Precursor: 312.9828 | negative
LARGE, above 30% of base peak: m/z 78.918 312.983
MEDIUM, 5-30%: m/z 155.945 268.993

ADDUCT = [M-H]-
FORMULA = C11H11BrN2O4
DIAGNOSTIC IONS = 78.918 = bromide
SMILES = O=C(O)C1CN(C(=O)c2ccncc2Br)CCO1
INSTRUMENT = Bruker timsTOF Pro 2
COLLISION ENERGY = 20/40/60 eV combined
CCS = 166.7
